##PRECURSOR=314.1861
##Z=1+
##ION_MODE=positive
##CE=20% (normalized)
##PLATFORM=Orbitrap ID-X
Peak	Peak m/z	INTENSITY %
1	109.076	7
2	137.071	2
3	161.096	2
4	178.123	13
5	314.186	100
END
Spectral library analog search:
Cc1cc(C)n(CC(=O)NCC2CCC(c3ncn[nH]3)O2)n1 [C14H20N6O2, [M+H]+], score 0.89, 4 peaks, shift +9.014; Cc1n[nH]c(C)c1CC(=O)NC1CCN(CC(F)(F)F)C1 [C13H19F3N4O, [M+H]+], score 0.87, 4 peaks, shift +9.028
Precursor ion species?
[M+H]+
What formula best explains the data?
C18H23N3O2
Inferred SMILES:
COc1ccc(C2CCN(C(=O)Cc3c(C)n[nH]c3C)C2)cc1
